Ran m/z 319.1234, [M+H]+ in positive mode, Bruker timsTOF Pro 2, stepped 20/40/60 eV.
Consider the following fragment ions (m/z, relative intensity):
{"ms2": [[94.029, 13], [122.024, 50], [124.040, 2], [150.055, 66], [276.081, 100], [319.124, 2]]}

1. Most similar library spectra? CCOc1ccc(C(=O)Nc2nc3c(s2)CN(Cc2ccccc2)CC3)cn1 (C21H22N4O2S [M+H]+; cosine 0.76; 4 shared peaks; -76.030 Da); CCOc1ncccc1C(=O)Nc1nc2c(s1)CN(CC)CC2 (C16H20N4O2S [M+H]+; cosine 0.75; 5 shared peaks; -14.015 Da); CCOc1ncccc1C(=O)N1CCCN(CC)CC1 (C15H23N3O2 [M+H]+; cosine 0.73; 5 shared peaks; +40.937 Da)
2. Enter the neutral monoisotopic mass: 318.1150
3. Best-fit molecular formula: C15H18N4O2S
4. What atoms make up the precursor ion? C15H19N4O2S+
5. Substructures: amide, tertiary amine, pyridine, thiazole
6. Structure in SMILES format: CCOc1ncccc1C(=O)Nc1nc2c(s1)CN(C)CC2
7. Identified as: 2-ethoxy-N-{5-methyl-4H,5H,6H,7H-[1,3]thiazolo[5,4-c]pyridin-2-yl}pyridine-3-carboxamide
